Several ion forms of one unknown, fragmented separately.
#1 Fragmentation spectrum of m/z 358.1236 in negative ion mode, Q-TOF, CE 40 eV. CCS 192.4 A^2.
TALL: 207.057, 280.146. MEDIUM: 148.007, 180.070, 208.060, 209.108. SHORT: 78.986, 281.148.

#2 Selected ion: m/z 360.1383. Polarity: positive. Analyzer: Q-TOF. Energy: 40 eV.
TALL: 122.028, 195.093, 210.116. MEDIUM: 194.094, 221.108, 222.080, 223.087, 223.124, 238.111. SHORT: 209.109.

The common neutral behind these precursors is 359.1309 from 358.1236 as [M-H]-; 359.1310 from 360.1383 as [M+H]+.
1. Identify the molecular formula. C18H21N3O3S
2. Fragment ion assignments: from the [M+H]+ precursor, 238.111 C15H14N2O+, 223.124 C15H15N2+, 223.087 C14H11N2O+, 195.093 C13H11N2+, 122.028 C3H8NO2S+
3. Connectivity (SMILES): CCn1c2ccccc2c2cc(NC(=O)CN(C)S(C)(=O)=O)ccc21
